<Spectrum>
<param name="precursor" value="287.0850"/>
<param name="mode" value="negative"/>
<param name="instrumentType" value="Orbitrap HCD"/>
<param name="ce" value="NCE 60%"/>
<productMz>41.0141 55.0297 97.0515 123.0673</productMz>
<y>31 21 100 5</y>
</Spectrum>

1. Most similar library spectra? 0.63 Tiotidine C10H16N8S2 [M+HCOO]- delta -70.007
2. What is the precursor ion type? [M+Cl]-
3. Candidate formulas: C10H16N6S (-0.5 ppm), C9H18ClFN4O (+1.1 ppm), C7H14F2N6O2 (+3.8 ppm), C9H20N2O4S (+4.8 ppm); 10 CHNOPSFCl formulas within 5 ppm
4. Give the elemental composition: C10H16N6S
5. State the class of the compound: Imidazoles
6. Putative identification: cimetidine
7. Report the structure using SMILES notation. CN=C(NC#N)NCCSCc1nc[nH]c1C
